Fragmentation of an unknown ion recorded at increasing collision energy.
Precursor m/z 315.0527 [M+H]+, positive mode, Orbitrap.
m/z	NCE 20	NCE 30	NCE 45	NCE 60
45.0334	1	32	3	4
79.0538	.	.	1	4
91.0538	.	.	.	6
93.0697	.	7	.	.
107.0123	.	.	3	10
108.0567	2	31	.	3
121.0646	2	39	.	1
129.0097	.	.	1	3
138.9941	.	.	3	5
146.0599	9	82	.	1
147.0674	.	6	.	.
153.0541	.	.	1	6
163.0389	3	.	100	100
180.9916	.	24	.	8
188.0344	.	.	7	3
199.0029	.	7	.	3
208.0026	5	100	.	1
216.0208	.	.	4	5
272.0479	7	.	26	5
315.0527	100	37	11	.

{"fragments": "121.0646 C8H9O+; 107.0123 C6H3O2+; 45.0334 C2H5O+", "formula": "C16H11ClN2O3", "smiles": "Clc1cccc(-c2nnc(-c3ccc4c(c3)OCCO4)o2)c1"}
